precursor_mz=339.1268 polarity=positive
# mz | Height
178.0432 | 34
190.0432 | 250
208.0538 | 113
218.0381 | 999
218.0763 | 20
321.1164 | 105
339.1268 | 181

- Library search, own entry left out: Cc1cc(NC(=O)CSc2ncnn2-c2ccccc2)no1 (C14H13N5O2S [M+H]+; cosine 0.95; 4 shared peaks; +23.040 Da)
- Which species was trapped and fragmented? [M+H]+
- Formulas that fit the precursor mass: C16H20FN2O3P (-0.1 ppm), C9H22Cl2F2N6O (-1.5 ppm), C18H18N4OS (-1.8 ppm), C11H15FN10S (+2.8 ppm), C9H17F2N8O2P (+4.5 ppm); 33 CHNOPSFCl formulas within 5 ppm
- Molecular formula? C18H18N4OS
- Annotate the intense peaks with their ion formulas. 321.1164 C18H17N4S+, 218.0381 C10H8N3OS+, 190.0432 C9H8N3S+, 178.0432 C8H8N3S+
- Enter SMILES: Cc1ccc(NC(=O)CSc2ncn(-c3ccccc3)n2)c(C)c1
- MS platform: Orbitrap ID-X
- Which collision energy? NCE 20
